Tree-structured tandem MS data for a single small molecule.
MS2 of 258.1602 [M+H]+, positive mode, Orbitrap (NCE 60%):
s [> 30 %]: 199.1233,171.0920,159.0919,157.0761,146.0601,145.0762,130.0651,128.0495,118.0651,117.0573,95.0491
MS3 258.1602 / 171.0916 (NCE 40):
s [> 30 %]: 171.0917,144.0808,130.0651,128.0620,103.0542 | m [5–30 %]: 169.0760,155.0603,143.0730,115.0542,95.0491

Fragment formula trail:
C15H20N3O+, minus C4H9NO gives C11H11N2+
Question: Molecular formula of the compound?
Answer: C15H19N3O
Question: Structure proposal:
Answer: CC(=O)NCc1cn(-c2ccccc2)nc1C(C)C
